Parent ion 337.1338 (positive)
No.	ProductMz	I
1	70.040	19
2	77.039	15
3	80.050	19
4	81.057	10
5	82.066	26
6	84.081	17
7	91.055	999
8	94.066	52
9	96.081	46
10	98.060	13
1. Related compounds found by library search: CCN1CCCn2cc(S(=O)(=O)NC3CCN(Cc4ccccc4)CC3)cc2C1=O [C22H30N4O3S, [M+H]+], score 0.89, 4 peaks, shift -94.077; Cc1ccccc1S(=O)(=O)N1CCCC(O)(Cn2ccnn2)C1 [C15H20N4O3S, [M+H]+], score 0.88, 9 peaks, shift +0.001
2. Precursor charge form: [M+H]+
3. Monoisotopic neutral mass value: 336.1256
4. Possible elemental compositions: C15H26ClO4P (+2.4 ppm), C15H20N4O3S (+2.7 ppm), C13H22FN2O5P (+4.4 ppm), C14H23Cl2FN4 (-5.5 ppm), C18H22FO3P (-7.5 ppm); 65 CHNOPSFCl formulas within 10 ppm
5. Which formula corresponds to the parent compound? C15H20N4O3S
6. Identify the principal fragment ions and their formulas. 96.081 C6H10N+, 94.066 C6H8N+, 91.055 C7H7+
7. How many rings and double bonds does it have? 8
8. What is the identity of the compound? 1-(3-methylbenzenesulfonyl)-3-[(1H-1,2,3-triazol-1-yl)methyl]piperidin-3-ol
9. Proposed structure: Cc1cccc(S(=O)(=O)N2CCCC(O)(Cn3ccnn3)C2)c1
10. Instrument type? Bruker timsTOF Pro 2
11. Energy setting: 60 eV
12. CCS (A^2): 178.0
